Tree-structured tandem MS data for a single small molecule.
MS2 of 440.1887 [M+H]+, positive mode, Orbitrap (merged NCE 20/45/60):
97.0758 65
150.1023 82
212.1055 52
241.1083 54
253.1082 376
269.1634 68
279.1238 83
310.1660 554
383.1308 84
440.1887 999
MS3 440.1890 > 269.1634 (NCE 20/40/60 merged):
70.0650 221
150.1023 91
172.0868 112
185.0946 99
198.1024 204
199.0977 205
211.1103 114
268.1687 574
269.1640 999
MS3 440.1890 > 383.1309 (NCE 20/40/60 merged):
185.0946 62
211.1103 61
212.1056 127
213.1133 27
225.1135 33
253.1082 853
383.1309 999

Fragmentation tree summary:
C23H24F2N5O2+ -(C8H5F2O2)-> C15H19N5+
C23H24F2N5O2+ -(C3H7N)-> C20H17F2N4O2+
Question: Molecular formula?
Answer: C23H23F2N5O2
Question: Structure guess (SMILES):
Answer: CN1CCN(c2ccc(-c3cccc(NC(=O)COc4ccc(F)cc4F)c3)nn2)CC1
